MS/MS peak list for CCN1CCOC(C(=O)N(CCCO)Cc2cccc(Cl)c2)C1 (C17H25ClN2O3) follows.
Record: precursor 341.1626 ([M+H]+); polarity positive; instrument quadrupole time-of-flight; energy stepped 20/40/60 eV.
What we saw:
84.081 25
86.097 7
114.092 69
125.016 59
182.073 17
323.153 5
341.163 100
